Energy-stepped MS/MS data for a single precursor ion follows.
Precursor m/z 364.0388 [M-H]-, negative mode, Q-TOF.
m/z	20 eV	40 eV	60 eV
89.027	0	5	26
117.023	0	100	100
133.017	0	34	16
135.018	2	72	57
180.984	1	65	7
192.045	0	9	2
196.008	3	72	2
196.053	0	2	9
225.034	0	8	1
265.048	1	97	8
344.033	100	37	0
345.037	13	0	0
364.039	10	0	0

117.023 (C7H3NO-) becomes the base peak at high energy, while 344.033 (C13H9F3N3O3S-) holds that role at low energy.
FRAGMENTS: 344.033 C13H9F3N3O3S-; 196.008 C8H6NO3S-; 180.984 C7H3NO3S-; 135.018 C4H2F3N2-; 117.023 C7H3NO-; 89.027 C6H3N-
FORMULA: C13H11F4N3O3S
SMILES: CS(=O)(=O)c1ccc(F)c(NC(=O)Cn2ccc(C(F)(F)F)n2)c1
